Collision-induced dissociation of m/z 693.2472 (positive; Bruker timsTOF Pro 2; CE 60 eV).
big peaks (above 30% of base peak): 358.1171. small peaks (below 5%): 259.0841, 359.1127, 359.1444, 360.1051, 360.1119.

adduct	[2M+Na]+
neutral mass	335.1279
formula	C14H20F3N3OS
fragments	358.1171 C14H20F3N3NaOS+
rdbe	5
